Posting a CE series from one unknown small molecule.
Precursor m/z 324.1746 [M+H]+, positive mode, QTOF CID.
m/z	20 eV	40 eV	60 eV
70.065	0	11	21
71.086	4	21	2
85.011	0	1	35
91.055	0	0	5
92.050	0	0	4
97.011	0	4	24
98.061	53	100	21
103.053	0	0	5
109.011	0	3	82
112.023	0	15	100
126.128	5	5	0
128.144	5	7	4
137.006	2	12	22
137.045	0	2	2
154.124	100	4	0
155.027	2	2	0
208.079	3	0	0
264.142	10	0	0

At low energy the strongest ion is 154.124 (C9H16NO+), but at high energy 112.023 (C5H6NS+) outgrows it.
formula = C16H25N3O2S
smiles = CC(C)CCN(C(=O)CC(NC(N)=O)c1cccs1)C1CC1
